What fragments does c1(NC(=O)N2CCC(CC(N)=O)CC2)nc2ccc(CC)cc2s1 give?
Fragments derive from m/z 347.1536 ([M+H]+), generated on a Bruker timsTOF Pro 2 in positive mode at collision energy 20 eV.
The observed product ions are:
m/z,height,Annotation
126.0920,10,C7H12NO+
137.0717,2,C7H9N2O+
143.1186,100,C7H15N2O+
199.0166,25,
205.0437,49,C10H9N2OS+
207.0392,3,
CCS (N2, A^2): 186.2
